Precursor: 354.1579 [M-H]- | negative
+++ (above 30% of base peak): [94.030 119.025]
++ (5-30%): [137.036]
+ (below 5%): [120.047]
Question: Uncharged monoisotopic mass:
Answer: 355.1644
Question: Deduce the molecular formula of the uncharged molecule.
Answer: C18H21N5O3
Question: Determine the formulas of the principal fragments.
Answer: 137.036 C6H5N2O2-; 119.025 C6H3N2O-; 94.030 C5H4NO-
Question: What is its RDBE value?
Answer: 11
Question: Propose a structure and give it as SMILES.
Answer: O=C(NCCC(=O)N1CCN(c2ccccn2)CC1)c1ccc(O)nc1
Question: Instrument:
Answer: Bruker timsTOF Pro 2
Question: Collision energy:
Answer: 60 eV
Question: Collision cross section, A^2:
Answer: 181.1
